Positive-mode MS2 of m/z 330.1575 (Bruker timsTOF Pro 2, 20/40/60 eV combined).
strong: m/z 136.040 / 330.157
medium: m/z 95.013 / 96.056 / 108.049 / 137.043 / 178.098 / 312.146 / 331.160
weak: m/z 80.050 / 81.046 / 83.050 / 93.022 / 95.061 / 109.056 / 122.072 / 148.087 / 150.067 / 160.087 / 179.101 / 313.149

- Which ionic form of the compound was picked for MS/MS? [M+H]+
- What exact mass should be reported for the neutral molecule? 329.1488
- Proposed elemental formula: C16H19N5O3
- Unsaturation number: 10
- Best-matching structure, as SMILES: COc1ccc(C(=O)NC2CCOCC2Nc2ccncn2)cn1
